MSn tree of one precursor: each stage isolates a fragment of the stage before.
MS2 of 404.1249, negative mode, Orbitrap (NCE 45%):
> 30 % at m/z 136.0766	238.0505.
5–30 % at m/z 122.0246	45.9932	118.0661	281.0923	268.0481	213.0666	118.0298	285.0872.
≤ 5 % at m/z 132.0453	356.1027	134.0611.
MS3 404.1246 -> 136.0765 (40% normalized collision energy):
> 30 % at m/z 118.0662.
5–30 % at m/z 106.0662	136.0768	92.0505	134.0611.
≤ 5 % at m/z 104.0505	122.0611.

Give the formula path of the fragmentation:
C22H18N3O5- -(C14H8N2O4)-> C8H10NO-
{"adduct": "[M-H]-", "formula": "C22H19N3O5", "class": "Anilides", "smiles": "O=C(Nc1ccccc1C(=O)Nc1ccc(CCO)cc1)c1ccc([N+](=O)[O-])cc1"}
